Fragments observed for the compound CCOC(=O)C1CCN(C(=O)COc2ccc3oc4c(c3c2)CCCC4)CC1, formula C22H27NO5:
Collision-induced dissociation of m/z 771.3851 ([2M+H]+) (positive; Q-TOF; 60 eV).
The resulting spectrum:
Major (above 30% of base peak): m/z 201.0917 [C13H13O2+]	386.1968 [C22H28NO5+]
Moderate (5-30%): m/z 112.0762 [C6H10NO+]	156.1025 [C8H14NO2+]	158.1183 [C8H16NO2+]	170.1188 [C9H16NO2+]	188.0853 [C12H12O2+]	198.1137 [C10H16NO3+]	312.1618 [C19H22NO3+]	340.1548 [C20H22NO4+]
Minor (below 5%): m/z 187.0773 [C12H11O2+]	229.0868 [C14H13O3+]
CCS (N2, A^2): 279.1
